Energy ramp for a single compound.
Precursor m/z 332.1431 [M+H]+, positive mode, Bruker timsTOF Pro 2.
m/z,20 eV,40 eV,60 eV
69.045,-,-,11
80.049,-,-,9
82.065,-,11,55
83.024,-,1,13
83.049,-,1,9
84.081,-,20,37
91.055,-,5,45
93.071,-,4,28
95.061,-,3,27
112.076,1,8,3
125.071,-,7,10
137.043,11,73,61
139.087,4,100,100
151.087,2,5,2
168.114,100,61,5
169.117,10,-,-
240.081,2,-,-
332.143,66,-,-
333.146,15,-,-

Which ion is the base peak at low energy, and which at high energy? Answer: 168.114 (C8H14N3O+) and 139.087 (C7H11N2O+), respectively.
FRAGMENTS: 168.114 C8H14N3O+, 139.087 C7H11N2O+, 137.043 C8H9S+, 95.061 C5H7N2+, 93.071 C7H9+, 91.055 C7H7+, 84.081 C5H10N+, 83.024 C3H3N2O+
FORMULA: C17H21N3O2S
SMILES: Cc1ccc(SCC(=O)N2CCCC(c3nc(C)no3)C2)cc1
NAME: 1-[3-(3-methyl-1,2,4-oxadiazol-5-yl)piperidin-1-yl]-2-[(4-methylphenyl)sulfanyl]ethan-1-one
